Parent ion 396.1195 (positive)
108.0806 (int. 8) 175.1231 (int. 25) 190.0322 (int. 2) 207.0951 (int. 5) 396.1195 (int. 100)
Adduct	[M]+
Formula	C21H22N3OS2+
Fragments	108.0806 C7H10N+
Class	Organoheterocyclic compounds / Benzothiazoles
Groups	aniline nitrogen, thioether, benzene ring, pyridine, thiazole
Smiles	CC[n+]1ccccc1C=c1sc(=C2Sc3ccccc3N2C)c(=O)n1CC
Instrument	Orbitrap ID-X
Collision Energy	NCE 20%
